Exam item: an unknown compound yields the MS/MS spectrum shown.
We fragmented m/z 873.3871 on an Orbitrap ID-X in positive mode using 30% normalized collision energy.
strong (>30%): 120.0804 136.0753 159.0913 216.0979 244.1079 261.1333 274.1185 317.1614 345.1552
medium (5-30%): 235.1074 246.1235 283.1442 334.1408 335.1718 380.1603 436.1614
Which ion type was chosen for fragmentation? [M+H]+. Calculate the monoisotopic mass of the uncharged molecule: 872.3817. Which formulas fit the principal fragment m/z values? 345.1552 C17H21N4O4+, 317.1614 C16H21N4O3+, 246.1235 C13H16N3O2+, 244.1079 C13H14N3O2+, 216.0979 C8H14N3O4+, 159.0913 C10H11N2+, 136.0753 C8H10NO+, 120.0804 C8H10N+. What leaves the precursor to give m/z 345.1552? C25H32N6O7. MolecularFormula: C42H52N10O11. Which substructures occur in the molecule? amide, phenol, alcohol, primary amine, benzene ring, indole. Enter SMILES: O=C(NC(Cc1ccc(O)cc1)C(=O)NC(CO)C(=O)NC(Cc1c[nH]c2ccccc12)C(=O)NCC(N)=O)C(Cc1ccccc1)NC(=O)C(CO)NC(=O)C(C)NC(=O)CN. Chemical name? Leucokinin VIII.
